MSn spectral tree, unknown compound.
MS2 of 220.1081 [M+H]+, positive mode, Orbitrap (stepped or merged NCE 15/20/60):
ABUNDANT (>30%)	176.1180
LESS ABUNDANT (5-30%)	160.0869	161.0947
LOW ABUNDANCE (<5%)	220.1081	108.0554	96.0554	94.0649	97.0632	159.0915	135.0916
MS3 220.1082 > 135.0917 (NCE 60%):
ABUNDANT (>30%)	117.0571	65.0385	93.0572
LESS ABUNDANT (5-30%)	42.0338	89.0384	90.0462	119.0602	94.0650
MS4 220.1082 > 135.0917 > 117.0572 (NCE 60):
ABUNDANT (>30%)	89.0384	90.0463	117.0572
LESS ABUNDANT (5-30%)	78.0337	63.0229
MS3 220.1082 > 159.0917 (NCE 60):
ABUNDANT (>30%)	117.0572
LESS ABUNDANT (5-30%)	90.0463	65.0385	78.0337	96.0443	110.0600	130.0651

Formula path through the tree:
C11H14N3O2+ -(CH3NO2)-> C10H11N2+
Elemental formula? C11H13N3O2. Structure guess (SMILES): Cc1cc(C(=O)O)c(C)n1-c1ccn(C)n1.
